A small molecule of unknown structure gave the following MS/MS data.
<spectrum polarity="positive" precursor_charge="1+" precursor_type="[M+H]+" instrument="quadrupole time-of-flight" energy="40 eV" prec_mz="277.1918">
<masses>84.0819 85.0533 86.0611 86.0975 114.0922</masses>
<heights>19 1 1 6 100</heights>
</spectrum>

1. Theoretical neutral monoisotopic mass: 276.1838
2. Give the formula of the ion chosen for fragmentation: C16H25N2O2+
3. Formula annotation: C16H24N2O2
4. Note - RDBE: 6
5. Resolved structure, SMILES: CCc1cc(NC(=O)C2COCCN2CC)ccc1C
6. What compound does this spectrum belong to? 4-ethyl-N-(3-ethyl-4-methylphenyl)morpholine-3-carboxamide
